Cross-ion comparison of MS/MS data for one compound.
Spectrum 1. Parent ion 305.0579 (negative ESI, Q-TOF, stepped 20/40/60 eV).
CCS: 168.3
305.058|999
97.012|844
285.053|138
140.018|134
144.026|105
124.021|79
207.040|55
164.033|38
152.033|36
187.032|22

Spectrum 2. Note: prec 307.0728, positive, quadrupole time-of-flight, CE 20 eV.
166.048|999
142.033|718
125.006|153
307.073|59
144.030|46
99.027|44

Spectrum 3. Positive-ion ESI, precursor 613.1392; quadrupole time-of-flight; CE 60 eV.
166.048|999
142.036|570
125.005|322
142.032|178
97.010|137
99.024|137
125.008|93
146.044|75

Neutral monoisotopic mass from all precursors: 306.0652 from 305.0579 as [M-H]-, 306.0655 from 307.0728 as [M+H]+, 306.0660 from 613.1392 as [2M+H]+.
Q: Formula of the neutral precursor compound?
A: C12H13F3N2O2S
Q: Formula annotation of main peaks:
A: from the [2M+H]+ precursor, 166.048 C6H7F3NO+, 142.032 C6H8NOS+, 125.005 C6H5OS+, 97.010 C5H5S+
Q: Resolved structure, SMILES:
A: Cc1ccc(C(=O)NC2CC(=O)N(CC(F)(F)F)C2)s1
